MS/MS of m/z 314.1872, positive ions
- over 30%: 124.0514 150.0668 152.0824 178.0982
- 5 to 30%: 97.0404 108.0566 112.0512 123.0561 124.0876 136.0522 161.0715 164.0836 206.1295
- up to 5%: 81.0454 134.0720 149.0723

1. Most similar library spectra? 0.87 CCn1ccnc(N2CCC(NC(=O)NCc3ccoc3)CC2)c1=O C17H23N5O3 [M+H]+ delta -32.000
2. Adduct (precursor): [M+H]+
3. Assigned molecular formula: C18H23N3O2
4. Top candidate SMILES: C1CC(Oc2ccc(C)cc2)CCN1c1nccnc1OCC
5. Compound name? 2-ethoxy-3-[4-(4-methylphenoxy)piperidin-1-yl]pyrazine
6. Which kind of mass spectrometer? Bruker timsTOF Pro 2
7. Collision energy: 40 eV
8. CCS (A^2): 179.8
